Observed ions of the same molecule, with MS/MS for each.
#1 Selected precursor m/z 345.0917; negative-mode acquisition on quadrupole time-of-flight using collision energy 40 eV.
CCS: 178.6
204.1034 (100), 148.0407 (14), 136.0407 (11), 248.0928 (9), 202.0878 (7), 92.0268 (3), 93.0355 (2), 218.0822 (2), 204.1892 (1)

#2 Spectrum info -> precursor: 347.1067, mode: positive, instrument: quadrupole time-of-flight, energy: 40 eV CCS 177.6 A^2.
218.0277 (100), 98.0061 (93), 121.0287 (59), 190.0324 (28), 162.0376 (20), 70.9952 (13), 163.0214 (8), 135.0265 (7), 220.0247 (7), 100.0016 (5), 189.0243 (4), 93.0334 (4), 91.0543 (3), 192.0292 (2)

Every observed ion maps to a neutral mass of 346.0990 from 345.0917 as [M-H]-; 346.0994 from 347.1067 as [M+H]+.
Question: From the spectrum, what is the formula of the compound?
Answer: C17H18N2O4S
Question: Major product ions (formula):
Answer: from the [M-H]- precursor, 248.0928 C13H14NO4-, 204.1034 C12H14NO2-, 202.0878 C12H12NO2-, 148.0407 C8H6NO2-, 136.0407 C7H6NO2-
Question: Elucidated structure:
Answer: C1CN(C(=O)c2cccc(OCc3cscn3)c2)CC1(C)C(=O)O
Question: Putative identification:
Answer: 3-methyl-1-{3-[(1,3-thiazol-4-yl)methoxy]benzoyl}pyrrolidine-3-carboxylic acid
